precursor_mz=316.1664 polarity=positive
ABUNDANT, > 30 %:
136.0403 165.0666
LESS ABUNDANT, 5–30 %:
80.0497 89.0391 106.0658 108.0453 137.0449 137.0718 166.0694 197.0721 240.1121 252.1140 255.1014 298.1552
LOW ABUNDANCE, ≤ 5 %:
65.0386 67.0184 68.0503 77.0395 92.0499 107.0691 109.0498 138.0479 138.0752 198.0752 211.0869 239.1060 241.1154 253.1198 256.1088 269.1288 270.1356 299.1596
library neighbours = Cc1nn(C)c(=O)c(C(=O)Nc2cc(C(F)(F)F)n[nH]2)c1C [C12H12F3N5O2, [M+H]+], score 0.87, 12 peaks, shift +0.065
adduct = [M+H]+
candidate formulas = C10H21N9OS (+0.5 ppm), C17H21N3O3 (+2.6 ppm), C8H26N7O2PS (-4.8 ppm), C13H25F3NO2P (+5.2 ppm); 33 CHNOPSFCl formulas within 10 ppm
formula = C17H21N3O3
fragments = 298.1552 C17H20N3O2+, 252.1140 C15H14N3O+, 165.0666 C8H9N2O2+, 137.0718 C7H9N2O+, 136.0403 C7H6NO2+, 108.0453 C6H6NO+, 106.0658 C7H8N+, 89.0391 C7H5+
smiles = CCOCc1ccc(NC(=O)c2c(C)c(C)nn(C)c2=O)cc1
instrument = Bruker timsTOF Pro 2
collision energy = 40 eV
ccs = 180.5
